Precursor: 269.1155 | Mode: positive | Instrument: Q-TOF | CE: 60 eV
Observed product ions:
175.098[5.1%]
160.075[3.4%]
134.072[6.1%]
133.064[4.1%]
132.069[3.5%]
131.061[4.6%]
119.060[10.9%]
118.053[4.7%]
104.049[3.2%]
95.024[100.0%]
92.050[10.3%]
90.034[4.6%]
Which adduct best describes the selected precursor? [M+H]+. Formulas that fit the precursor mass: C10H21O6P (+2.4 ppm), C15H15F3O (+2.7 ppm), C13H12N6O (+3.6 ppm), C12H16N2O5 (+8.6 ppm); 27 CHNOPSFCl formulas within 10 ppm. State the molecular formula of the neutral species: C13H12N6O. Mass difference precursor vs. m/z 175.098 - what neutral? C4H2N2O. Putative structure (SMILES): Cn1cnc(-c2cccc(NC(=O)c3cc[nH]n3)c2)n1.
